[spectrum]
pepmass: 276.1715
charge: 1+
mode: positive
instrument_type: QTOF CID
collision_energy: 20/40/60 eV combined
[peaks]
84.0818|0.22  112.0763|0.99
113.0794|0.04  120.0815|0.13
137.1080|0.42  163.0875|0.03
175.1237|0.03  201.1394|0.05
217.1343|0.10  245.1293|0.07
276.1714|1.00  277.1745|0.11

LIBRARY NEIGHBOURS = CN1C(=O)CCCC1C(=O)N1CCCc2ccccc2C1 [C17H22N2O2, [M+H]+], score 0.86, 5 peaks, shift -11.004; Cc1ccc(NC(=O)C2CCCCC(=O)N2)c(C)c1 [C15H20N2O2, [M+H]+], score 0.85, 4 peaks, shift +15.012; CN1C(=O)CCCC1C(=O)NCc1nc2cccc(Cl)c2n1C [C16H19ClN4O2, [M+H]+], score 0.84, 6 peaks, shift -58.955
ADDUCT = [M+H]+
FORMULA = C15H21N3O2
SMILES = CCc1ccc(C)nc1NC(=O)C1CCCC(=O)N1C
NAME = N-(3-ethyl-6-methylpyridin-2-yl)-1-methyl-6-oxopiperidine-2-carboxamide
